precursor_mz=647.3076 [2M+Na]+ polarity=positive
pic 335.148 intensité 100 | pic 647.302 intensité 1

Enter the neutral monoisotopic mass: 312.1586
Molecular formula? C17H20N4O2
Interpreted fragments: 335.148 C17H20N4NaO2+
double_bond_equivalents: 10
MS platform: Bruker timsTOF Pro 2
Which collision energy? 20 eV
CCS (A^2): 251.2
